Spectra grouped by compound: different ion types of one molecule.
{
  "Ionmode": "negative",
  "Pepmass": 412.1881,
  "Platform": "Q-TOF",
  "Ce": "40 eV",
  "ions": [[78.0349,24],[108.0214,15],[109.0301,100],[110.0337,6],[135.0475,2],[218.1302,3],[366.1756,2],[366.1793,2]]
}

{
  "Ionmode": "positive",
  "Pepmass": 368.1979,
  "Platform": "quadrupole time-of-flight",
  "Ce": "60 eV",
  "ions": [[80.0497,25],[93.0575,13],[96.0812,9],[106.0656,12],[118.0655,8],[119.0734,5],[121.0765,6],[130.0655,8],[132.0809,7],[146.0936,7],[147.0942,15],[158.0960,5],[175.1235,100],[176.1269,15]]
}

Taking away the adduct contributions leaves 367.1899 from 412.1881 as [M+HCOO]-; 367.1906 from 368.1979 as [M+H]+.
1. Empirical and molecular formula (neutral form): C21H25N3O3
2. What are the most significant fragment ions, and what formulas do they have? from the [M+H]+ precursor, 175.1235 C11H15N2+, 147.0942 C9H11N2+, 106.0656 C7H8N+, 93.0575 C6H7N+, 80.0497 C5H6N+
3. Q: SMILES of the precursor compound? O=C(NCC1COc2ccccc2O1)N1CCCCCC1c1ccncc1
